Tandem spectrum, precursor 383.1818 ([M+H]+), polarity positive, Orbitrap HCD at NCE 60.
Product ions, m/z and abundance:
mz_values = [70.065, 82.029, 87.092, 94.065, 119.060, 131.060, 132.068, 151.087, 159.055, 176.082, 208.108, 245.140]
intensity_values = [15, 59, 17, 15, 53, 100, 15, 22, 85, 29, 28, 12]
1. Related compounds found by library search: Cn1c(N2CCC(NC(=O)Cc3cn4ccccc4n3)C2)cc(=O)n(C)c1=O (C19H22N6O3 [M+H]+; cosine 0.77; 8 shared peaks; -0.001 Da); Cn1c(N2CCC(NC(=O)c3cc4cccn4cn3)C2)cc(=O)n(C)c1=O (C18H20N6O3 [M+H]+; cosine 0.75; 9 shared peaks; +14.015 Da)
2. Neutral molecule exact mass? 382.1753
3. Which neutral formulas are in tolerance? C19H22N6O3 (-2.1 ppm), C19H25ClF2N4 (+2.5 ppm), C21H25F3O3 (-2.8 ppm), C21H31ClO2S (+3.1 ppm); 43 CHNOPSFCl formulas within 5 ppm
4. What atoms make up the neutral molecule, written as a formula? C19H22N6O3
5. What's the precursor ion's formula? C19H23N6O3+
6. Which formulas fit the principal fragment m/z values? 159.055 C9H7N2O+; 131.060 C8H7N2+; 82.029 C4H4NO+
7. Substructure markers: 70.065 = pyrrolinium (proline/pyrrolidine immonium)
8. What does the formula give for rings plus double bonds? 12
9. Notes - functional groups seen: amide; benzene ring; pyrrolidine; imidazole; pyrimidine
10. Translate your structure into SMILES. Cn1c(N2CCC(NC(=O)Cn3cnc4ccccc43)C2)cc(=O)n(C)c1=O
